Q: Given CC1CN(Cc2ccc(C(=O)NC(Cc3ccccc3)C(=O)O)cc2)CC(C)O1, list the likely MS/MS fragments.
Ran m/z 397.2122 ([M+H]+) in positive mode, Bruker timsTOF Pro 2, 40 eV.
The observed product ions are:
strong (>30%): 134.0604 [C8H8NO+] 106.0656 [C7H8N+]
medium (5-30%): 238.1229 [C16H16NO+] 118.0417 [C8H6O+] 91.0546 [C7H7+] 147.0684 [C9H9NO+] 114.0917 [C6H12NO+] 181.1017
Collision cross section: 209.3
